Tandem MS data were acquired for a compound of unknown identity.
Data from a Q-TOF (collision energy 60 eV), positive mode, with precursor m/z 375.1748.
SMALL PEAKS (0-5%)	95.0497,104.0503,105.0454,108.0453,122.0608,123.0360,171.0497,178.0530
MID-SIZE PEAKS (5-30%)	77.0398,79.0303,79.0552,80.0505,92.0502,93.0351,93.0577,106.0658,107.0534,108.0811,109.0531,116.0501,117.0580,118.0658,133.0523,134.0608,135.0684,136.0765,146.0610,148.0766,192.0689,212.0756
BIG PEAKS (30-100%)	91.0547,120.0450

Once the [M+H]+ adduct is accounted for, M = 375.1748 - 1.0073 = 374.1675 Da.
formula_candidates=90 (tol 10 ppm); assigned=C18H20F2N6O; error=+2.3 ppm; rdbe=11
Annotated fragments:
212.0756 C8H8F2N5+, loss of C10H13NO
148.0766 C9H10NO+, loss of C9H11F2N5
136.0765 C8H10NO+, loss of C10H11F2N5
134.0608 C8H8NO+, loss of C10H13F2N5
120.0450 C7H6NO+, loss of C11H15F2N5
93.0351 C6H5O+, loss of C12H16F2N6
91.0547 C7H7+, loss of C11H14F2N6O
Assigned: 1-[3-(difluoromethyl)-[1,2,4]triazolo[4,3-b]pyridazin-6-yl]-4-(2-ethoxyphenyl)piperazine / C18H20F2N6O / CCOc1ccccc1N1CCN(c2ccc3nnc(C(F)F)n3n2)CC1
